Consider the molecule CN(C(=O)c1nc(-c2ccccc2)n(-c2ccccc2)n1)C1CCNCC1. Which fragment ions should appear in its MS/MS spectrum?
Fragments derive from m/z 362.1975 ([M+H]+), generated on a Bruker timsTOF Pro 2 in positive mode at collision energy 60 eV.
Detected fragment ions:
```text
(77.0398 29);
(84.0820 11);
(89.0397 16);
(90.0347 13);
(105.0452 3);
(117.0456 100);
(129.0451 12);
(145.0402 9);
(180.0803 3);
(222.1026 2);
(248.0824 75);
(261.1142 11);
(266.0922 3)
```
Collision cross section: 198.3
